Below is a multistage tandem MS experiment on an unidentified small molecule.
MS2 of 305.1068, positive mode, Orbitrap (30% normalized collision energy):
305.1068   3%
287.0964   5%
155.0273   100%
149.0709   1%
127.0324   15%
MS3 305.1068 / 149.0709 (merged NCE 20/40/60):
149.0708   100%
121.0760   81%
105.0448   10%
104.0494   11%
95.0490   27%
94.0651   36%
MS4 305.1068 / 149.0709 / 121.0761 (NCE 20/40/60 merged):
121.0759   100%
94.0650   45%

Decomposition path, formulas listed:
C14H17N4O2S+, minus C6H8N2OS gives C8H9N2O+, minus CO gives C7H9N2+
Question: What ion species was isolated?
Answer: [M+H]+
Question: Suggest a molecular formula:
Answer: C14H16N4O2S
Question: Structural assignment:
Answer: CC(=O)Nc1ccc(NC(=O)CSc2nccn2C)cc1
